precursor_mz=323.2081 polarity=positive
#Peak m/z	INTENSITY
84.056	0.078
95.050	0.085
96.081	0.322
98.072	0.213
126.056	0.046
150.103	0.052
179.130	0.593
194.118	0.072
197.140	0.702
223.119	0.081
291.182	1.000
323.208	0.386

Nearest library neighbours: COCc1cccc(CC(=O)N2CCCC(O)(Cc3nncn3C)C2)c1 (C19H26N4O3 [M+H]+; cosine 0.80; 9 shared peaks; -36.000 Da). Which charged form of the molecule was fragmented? [M+H]+. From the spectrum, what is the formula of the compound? C16H26N4O3. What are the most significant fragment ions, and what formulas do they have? 291.182 C15H23N4O2+; 197.140 C9H17N4O+; 179.130 C9H15N4+. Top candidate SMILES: C1CN(C(=O)CC2(OC)CCC2)CC(O)(Cc2nncn2C)C1. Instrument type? Bruker timsTOF Pro 2. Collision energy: 20/40/60 eV combined. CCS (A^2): 173.2.
